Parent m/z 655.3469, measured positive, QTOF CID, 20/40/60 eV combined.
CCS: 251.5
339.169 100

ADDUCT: [2M+Na]+
FORMULA: C18H24N2O3
PRECURSOR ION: C36H48N4NaO6+
